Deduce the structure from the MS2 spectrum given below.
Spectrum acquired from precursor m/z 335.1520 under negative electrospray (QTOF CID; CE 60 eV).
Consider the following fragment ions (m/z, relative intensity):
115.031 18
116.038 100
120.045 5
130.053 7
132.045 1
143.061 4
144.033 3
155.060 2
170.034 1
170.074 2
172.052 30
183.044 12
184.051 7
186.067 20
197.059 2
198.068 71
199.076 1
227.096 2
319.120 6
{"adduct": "[M-H]-", "neutral_mass": "336.1586", "precursor_ion": "C19H19N4O2-", "formula": "C19H20N4O2", "groups": "amide, methoxy, aniline nitrogen, benzene ring, piperazine, imidazole", "smiles": "COc1cccc(N2CCN(C(=O)c3ccc4[nH]cnc4c3)CC2)c1"}
